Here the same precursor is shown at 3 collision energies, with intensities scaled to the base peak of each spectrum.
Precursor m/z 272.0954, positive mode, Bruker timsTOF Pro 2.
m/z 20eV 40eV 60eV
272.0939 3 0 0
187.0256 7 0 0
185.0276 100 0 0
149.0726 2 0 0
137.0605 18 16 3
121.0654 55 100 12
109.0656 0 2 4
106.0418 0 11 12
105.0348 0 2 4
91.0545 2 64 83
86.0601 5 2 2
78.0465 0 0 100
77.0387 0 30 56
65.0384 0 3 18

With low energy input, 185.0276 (C8H9O3S+) is the prominent product ion; with high energy input, 78.0465 (C6H6+) is.
{"adduct": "[M+H]+", "formula": "C12H17NO4S", "smiles": "COc1cc(C)ccc1S(=O)(=O)N1CCOCC1", "name": "4-(2-methoxy-4-methylbenzenesulfonyl)morpholine"}
